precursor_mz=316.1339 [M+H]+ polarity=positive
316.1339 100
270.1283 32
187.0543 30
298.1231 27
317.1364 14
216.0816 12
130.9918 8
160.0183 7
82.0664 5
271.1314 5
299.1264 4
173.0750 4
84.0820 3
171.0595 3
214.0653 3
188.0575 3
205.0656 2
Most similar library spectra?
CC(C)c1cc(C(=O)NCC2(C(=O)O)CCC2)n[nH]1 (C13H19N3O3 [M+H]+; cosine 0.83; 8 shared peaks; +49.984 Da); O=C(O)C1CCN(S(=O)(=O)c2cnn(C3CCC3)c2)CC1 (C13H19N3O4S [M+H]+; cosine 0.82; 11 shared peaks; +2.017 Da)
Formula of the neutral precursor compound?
C13H21N3O4S
Fragment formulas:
298.1231 C13H20N3O3S+, 270.1283 C12H20N3O2S+, 216.0816 C8H14N3O2S+, 187.0543 C7H11N2O2S+, 130.9918 C3H3N2O2S+, 84.0820 C5H10N+, 82.0664 C5H8N+
Structure, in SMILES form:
C(C)(C)Cn1cnc(S(=O)(=O)N2CCC(C(=O)O)CC2)c1
Library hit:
1-{[1-(2-methylpropyl)-1H-imidazol-4-yl]sulfonyl}piperidine-4-carboxylic acid
Instrument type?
Bruker timsTOF Pro 2
Which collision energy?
stepped 20/40/60 eV
Collision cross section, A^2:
171.8
